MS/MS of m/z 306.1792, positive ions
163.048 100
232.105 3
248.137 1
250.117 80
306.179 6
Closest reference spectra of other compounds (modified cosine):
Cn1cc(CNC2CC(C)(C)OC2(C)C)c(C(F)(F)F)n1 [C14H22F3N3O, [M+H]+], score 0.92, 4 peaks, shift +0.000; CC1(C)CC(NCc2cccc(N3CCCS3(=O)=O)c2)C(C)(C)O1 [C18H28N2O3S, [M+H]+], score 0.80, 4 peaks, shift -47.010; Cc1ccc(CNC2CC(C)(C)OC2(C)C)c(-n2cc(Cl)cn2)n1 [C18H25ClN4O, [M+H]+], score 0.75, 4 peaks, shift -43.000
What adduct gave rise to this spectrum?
[M+H]+
Molecular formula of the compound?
C14H22F3N3O
Formula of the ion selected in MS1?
C14H23F3N3O+
Peak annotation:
250.117 C10H15F3N3O+; 163.048 C6H6F3N2+
Which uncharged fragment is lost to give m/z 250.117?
C4H8
Unsaturation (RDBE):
4
Chemical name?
2,2,5,5-tetramethyl-N-{[1-(2,2,2-trifluoroethyl)-1H-pyrazol-4-yl]methyl}oxolan-3-amine
Best-matching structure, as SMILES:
CC1(C)CC(NCc2cnn(CC(F)(F)F)c2)C(C)(C)O1
Instrument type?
Bruker timsTOF Pro 2
Energy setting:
20 eV
Collision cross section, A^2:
170.1
